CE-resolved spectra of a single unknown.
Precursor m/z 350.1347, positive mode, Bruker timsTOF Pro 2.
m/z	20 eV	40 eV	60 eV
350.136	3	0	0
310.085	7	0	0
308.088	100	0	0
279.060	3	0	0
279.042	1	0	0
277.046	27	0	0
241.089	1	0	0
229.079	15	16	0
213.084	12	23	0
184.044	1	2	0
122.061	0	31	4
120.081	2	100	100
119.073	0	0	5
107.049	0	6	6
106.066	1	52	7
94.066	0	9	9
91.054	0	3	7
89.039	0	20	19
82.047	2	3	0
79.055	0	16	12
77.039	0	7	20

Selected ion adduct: [M+H]+. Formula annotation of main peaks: 308.088 C11H16F2N3O3S+; 277.046 C10H11F2N2O3S+; 213.084 C10H11F2N2O+; 89.039 C7H5+; 79.055 C6H7+; 77.039 C6H5+. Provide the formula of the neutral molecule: C14H21F2N3O3S. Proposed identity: 3-(2,2-difluoroethyl)-1-({4-[methyl(propan-2-yl)sulfamoyl]phenyl}methyl)urea. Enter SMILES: C(F)(F)CNC(=O)NCc1ccc(S(=O)(=O)N(C)C(C)C)cc1.
